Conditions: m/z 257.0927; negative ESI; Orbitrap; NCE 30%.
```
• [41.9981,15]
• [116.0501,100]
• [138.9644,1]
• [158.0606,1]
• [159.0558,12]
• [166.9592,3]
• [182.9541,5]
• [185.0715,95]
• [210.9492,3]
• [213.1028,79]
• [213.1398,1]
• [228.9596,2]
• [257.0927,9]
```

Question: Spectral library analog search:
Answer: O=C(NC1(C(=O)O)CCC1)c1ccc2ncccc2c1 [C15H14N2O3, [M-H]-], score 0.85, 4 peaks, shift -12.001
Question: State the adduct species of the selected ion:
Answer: [M-H]-
Question: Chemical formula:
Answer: C14H14N2O3
Question: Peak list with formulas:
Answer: 213.1028 C13H13N2O-, 185.0715 C11H9N2O-, 116.0501 C8H6N-
Question: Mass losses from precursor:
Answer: CO2 (carbon dioxide) to 213.1028
Question: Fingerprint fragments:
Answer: 41.9981 = cyanate
Question: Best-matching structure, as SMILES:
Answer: O=C(NC1(C(=O)O)CCC1)c1cc2ccccc2[nH]1
